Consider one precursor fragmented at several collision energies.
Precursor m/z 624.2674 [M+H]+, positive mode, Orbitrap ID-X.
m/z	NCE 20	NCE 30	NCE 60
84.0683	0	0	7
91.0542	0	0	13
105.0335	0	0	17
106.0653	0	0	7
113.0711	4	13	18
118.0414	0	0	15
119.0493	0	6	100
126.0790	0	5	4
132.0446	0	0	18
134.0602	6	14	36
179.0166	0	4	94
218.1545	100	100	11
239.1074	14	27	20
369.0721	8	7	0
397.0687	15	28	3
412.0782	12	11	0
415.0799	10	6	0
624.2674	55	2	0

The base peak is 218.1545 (C14H20NO+) when the collision energy is low and 119.0493 (C8H7O+) when it is high.
- Note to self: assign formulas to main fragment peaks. 412.0782 C20H18N3O3S2+; 218.1545 C14H20NO+; 179.0166 C9H7O2S+; 134.0602 C8H8NO+; 132.0446 C8H6NO+; 119.0493 C8H7O+; 118.0414 C8H6O+; 113.0711 C5H9N2O+
- Neutral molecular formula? C32H41N5O4S2
- Inferred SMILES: COc1cc(C)c(Sc2cnc(NC(=O)c3ccc(CNC(C)C(C)(C)C)cc3)s2)cc1C(=O)N1CCN(C(C)=O)CC1
